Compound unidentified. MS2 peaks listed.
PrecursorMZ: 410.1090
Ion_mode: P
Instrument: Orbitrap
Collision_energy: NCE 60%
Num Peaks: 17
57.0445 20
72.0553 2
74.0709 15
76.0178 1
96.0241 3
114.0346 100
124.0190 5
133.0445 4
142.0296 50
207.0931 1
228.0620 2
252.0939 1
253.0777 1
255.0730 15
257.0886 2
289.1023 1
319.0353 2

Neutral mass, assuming [M+H]+: 410.1090 - 1.0073 = 409.1017 Da.
Of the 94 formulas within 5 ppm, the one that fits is C17H17F2N5O3S (-0.7 ppm, RDBE 11).
Which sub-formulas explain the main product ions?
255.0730 C15H9F2N2+, loss of C2H9N3O3S
133.0445 C9H6F+, loss of C8H12FN5O3S
124.0190 C6H3FNO+, loss of C11H15FN4O2S
96.0241 C5H3FN+, loss of C12H15FN4O3S
74.0709 C2H8N3+, loss of C15H10F2N2O3S
57.0445 C2H5N2+, loss of C15H13F2N3O3S
Identification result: Verubecestat (C17H17F2N5O3S) with SMILES CN1C(N)=NC(C)(c2cc(NC(=O)c3ccc(F)cn3)ccc2F)CS1(=O)=O.
